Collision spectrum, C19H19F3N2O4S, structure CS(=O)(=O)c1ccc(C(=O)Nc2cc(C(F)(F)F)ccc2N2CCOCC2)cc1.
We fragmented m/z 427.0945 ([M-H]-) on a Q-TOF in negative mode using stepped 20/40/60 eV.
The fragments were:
78.986 41
139.994 83
155.018 289
185.033 56
199.007 64
199.049 57
202.013 66
227.044 44
276.064 29
339.044 37
348.110 38
358.037 35
397.085 24
427.095 999
